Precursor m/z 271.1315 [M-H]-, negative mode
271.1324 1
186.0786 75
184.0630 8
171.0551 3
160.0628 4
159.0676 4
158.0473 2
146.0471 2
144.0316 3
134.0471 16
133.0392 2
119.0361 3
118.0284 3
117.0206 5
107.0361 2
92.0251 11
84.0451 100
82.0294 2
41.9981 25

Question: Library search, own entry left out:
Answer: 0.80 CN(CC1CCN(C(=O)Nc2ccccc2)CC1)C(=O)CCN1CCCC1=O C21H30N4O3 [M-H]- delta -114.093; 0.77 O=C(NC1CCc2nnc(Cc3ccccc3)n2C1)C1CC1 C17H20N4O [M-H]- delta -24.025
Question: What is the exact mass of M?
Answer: 272.1386
Question: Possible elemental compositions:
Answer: C15H19F3O (-0.1 ppm), C13H16N6O (+0.8 ppm), C9H21FN2O6 (+1.5 ppm), C13H24N2S2 (+2.5 ppm), C10H17FN6O2 (-3.4 ppm); 7 CHNOPSFCl formulas within 5 ppm
Question: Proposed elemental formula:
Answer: C13H16N6O
Question: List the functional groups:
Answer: lactam; pyrrolidine; imidazole; pyrimidine
Question: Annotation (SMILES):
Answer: O=C1CCCN1C1CCN(c2ncnc3nc[nH]c23)C1
Question: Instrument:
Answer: Orbitrap ID-X
Question: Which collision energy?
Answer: NCE 60%
